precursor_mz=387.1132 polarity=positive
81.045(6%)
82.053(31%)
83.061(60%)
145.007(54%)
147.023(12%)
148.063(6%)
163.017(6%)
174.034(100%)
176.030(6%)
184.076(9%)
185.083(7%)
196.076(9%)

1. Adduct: [M+H]+
2. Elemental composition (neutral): C18H18N4O4S
3. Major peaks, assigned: 196.076 C13H10NO+, 184.076 C12H10NO+, 148.063 C8H8N2O+, 145.007 C4H5N2O2S+, 83.061 C4H7N2+, 82.053 C4H6N2+, 81.045 C4H5N2+
4. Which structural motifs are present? amide, sulfonamide, benzene ring, imidazole
5. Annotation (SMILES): c1(Oc2ccccc2)ccc(NC(=O)CNS(=O)(=O)c2cn(C)cn2)cc1
6. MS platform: Bruker timsTOF Pro 2
7. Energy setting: 40 eV
8. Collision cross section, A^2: 198.6
